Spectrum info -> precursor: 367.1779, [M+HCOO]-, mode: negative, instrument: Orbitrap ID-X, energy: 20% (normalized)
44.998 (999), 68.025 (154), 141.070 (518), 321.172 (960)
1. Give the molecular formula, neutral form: C19H22N4O
2. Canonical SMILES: c1ccc2ccccc2c1CC(=O)NC(Cn1ccnn1)C(C)C
